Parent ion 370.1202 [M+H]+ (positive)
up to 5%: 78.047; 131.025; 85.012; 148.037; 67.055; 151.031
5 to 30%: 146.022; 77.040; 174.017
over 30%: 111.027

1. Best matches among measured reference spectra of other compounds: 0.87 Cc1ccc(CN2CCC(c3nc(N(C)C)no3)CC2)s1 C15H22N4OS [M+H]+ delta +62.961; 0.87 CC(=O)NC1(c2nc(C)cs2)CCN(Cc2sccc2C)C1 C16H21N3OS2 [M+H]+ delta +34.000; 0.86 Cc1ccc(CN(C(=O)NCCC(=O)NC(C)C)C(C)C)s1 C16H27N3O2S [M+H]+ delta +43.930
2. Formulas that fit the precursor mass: C17H18F3N3OS (+1.8 ppm), C16H29Cl2NS2 (+2.9 ppm), C10H22ClF2N3O7 (+4.0 ppm), C11H21Cl2F4N5 (+5.2 ppm), C12H13F2N9O3 (+5.4 ppm); 109 CHNOPSFCl formulas within 10 ppm
3. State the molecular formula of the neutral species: C17H18F3N3OS
4. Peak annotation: 174.017 C7H3F3NO+, 146.022 C6H3F3N+
5. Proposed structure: CC(c1ccsc1)N1CCN(C(=O)c2ccncc2C(F)(F)F)CC1
6. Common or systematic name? 1-[1-(thiophen-3-yl)ethyl]-4-[3-(trifluoromethyl)pyridine-4-carbonyl]piperazine
7. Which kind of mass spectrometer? Bruker timsTOF Pro 2
8. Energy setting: 60 eV
9. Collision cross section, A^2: 181.7
